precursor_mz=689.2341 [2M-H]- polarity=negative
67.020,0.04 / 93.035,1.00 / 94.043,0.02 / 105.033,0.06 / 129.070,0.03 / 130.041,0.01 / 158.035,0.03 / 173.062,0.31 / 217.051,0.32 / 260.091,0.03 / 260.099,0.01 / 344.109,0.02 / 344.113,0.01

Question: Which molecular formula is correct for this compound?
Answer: C18H19NO6
Question: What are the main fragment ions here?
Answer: 217.051 C12H9O4-; 173.062 C11H9O2-; 129.070 C10H9-; 105.033 C7H5O-; 93.035 C6H5O-; 67.020 C4H3O-
Question: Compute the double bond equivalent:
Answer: 10
Question: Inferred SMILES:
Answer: O=C(O)CC1CN(C(=O)c2occc2COc2ccccc2)CCO1
Question: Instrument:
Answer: Bruker timsTOF Pro 2
Question: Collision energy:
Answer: 60 eV
Question: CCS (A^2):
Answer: 251.4
